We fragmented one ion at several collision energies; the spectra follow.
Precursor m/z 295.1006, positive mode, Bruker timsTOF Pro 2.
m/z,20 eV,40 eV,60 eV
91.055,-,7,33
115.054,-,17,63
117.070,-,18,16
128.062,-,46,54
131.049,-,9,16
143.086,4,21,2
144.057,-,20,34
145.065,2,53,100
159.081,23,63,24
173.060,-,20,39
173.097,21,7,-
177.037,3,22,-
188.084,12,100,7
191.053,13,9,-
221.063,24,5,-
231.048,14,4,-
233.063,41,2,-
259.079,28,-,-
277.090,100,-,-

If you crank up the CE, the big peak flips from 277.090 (C15H17O3S+) to 145.065 (C10H9O+).
adduct	[M+H]+
fragments	277.090 C15H17O3S+, 259.079 C15H15O2S+, 233.063 C13H13O2S+, 231.048 C13H11O2S+, 221.063 C12H13O2S+, 191.053 C11H11OS+, 188.084 C12H12O2+, 177.037 C10H9OS+
formula	C15H18O4S
smiles	CCc1ccc2c(CSCC(O)CO)cc(=O)oc2c1
